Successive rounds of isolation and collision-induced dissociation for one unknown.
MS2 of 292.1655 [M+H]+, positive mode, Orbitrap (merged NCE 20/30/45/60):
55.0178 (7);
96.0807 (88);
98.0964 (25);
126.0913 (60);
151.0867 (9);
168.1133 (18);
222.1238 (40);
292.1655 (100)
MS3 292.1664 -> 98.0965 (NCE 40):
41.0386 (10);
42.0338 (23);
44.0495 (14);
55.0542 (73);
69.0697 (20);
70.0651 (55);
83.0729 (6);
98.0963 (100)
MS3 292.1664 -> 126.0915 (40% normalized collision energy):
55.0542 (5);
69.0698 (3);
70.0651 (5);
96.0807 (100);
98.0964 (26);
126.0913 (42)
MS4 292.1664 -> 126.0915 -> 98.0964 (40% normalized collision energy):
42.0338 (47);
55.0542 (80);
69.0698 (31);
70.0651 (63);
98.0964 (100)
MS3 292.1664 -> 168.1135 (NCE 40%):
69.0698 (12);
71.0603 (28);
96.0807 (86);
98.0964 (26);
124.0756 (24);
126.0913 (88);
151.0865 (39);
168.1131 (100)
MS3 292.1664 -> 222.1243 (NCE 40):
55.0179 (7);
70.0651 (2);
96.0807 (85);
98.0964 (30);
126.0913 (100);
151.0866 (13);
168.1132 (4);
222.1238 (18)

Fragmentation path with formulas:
C15H22N3O3+ -(C9H10N2O3)-> C6H12N+
C15H22N3O3+ -(C8H10N2O2)-> C7H12NO+ -(CO)-> C6H12N+
C15H22N3O3+ -(C7H8O2)-> C8H14N3O+
C15H22N3O3+ -(C4H6O)-> C11H16N3O2+
Q: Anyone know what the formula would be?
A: C15H21N3O3
Q: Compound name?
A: 3-{hexahydro-1H-pyrrolo[2,1-c][1,4]oxazin-3-yl}-5-{5-oxaspiro[2.4]heptan-1-yl}-1,2,4-oxadiazole
Q: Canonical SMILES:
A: C1CC2COC(c3noc(C4CC45CCOC5)n3)CN2C1
